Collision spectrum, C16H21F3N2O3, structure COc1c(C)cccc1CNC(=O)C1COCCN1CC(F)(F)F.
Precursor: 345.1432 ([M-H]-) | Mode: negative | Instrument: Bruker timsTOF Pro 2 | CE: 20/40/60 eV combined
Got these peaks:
- INTENSE (above 30% of base peak): 285.125 [C16H17N2O3-]
- MODERATE (5-30%): 305.127	258.113 [C15H16NO3-]	255.122	241.135 [C15H17N2O-]	241.123	226.112 [C14H14N2O-]	223.090	184.082	183.097	183.091	181.072 [C7H10F3NO-]	157.053 [C10H7NO-]	145.054	120.056 [C8H8O-]	119.026	91.055 [C7H7-]
- FAINT (below 5%): 198.072	197.072	126.033
CCS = 177.7
